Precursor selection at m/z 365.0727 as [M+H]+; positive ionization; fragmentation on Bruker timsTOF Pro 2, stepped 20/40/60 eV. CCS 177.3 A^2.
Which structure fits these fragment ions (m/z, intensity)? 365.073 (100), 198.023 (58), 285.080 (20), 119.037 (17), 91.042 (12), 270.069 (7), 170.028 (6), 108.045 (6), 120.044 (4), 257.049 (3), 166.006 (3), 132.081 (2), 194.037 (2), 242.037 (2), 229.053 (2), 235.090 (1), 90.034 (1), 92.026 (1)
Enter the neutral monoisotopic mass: 364.0648. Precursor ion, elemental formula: C17H18ClN2O3S+. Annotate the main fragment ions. 285.080 C16H14ClN2O+, 198.023 C8H8NO3S+, 91.042 C6H5N+. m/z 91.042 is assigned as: C6H5N+. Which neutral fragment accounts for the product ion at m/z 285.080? CH4O2S. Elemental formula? C17H17ClN2O3S. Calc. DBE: 10. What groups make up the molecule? amide, aniline nitrogen, sulfonamide, benzene ring, aryl chloride. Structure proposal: CS(=O)(=O)Nc1cccc(C(=O)N2CCCc3cc(Cl)ccc32)c1.
